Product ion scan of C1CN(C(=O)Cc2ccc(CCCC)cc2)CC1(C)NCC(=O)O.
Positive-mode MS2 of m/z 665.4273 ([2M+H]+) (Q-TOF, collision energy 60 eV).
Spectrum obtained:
+++ 30-100%: 84.080; 258.184
++ 5-30%: 147.113; 147.119; 159.117; 233.129
